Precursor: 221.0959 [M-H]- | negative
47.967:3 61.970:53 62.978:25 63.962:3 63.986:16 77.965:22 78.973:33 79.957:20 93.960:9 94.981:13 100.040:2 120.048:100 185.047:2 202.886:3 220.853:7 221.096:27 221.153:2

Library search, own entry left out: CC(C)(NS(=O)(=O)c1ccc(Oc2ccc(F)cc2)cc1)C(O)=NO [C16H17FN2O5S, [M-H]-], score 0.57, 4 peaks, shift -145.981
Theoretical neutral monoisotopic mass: 222.1038
Neutral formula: C8H18N2O3S
Assign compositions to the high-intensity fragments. 120.048 C4H10NOS-; 79.957 O3S-; 63.986 H2NOS-; 62.978 HNOS-; 61.970 NOS-; 47.967 OS-
Putative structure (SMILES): CCCCS(=N)(=O)CCC(N)C(=O)O
Instrument: Orbitrap ID-X, MSn scans merged into one pseudo-MS2
CE: stepped or merged NCE 15/20/40/60
